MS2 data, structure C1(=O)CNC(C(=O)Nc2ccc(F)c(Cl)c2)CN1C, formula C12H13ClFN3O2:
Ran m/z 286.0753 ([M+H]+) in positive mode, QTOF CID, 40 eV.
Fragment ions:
(83.060; 6) (C4H7N2+); (85.076; 100) (C4H9N2+); (96.068; 2) (C5H8N2+); (111.048; 8) (C6H6FN+); (113.071; 16) (C5H9N2O+); (146.017; 21) (C6H6ClFN+); (156.001; 24) (C7H4ClFN+); (158.017; 13) (C7H6ClFN+); (183.996; 21) (C8H4ClFNO+); (215.037; 6) (C12H8ClN2+)
Ion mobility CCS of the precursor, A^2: 167.9
